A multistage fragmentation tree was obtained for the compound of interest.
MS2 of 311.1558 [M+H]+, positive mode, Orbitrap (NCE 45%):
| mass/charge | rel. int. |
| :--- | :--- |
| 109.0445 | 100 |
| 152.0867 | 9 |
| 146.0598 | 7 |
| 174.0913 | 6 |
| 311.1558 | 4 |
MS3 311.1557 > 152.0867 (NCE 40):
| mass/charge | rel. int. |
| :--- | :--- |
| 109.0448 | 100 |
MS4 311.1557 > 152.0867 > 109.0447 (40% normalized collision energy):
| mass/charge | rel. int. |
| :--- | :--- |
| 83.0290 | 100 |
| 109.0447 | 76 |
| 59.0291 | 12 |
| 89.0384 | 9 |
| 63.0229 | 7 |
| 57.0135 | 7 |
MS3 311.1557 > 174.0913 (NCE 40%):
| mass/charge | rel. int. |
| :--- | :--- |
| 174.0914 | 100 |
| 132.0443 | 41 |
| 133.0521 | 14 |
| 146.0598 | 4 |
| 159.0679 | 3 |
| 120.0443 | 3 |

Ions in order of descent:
C19H20FN2O+ -(C10H9NO)-> C9H11FN+ -(C2H5N)-> C7H6F+
C19H20FN2O+ -(C8H8FN)-> C11H12NO+
- Molecular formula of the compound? C19H19FN2O
- Can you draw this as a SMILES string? Fc1ccccc1CN1CCCC(c2nc3ccccc3o2)C1
